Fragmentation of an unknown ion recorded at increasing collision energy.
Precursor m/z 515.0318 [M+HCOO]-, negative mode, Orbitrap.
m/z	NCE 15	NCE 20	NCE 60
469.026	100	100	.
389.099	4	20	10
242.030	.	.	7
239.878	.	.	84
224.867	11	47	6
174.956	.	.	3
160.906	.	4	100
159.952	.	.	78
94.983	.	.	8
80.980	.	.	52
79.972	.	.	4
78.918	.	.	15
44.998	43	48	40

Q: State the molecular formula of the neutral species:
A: C19H23BrN2O3S2
Q: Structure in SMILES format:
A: Cc1ccccc1CNC(=O)C1(C)CCN(S(=O)(=O)c2ccc(Br)s2)CC1
Q: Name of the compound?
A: 1-[(5-BROMOTHIOPHEN-2-YL)SULFONYL]-4-METHYL-N-[(2-METHYLPHENYL)METHYL]PIPERIDINE-4-CARBOXAMIDE
